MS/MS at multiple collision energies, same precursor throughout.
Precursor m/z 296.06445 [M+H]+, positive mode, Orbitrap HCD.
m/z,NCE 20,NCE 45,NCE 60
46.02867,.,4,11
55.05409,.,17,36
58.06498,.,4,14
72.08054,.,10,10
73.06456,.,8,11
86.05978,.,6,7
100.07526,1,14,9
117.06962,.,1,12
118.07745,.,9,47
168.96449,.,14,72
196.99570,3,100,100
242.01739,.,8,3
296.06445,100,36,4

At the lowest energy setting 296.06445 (C14H19BrNO+) is the base peak; at the highest, 196.99570 (C9H10Br+) is.
- Main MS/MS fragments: 196.99570 C9H10Br+, 118.07745 C9H10+, 117.06962 C9H9+, 100.07526 C5H10NO+, 73.06456 C4H9O+, 58.06498 C3H8N+, 55.05409 C4H7+
- Which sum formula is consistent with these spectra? C14H18BrNO
- 2D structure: CC1(C)COC(C(C)(C)c2ccc(Br)cc2)=N1
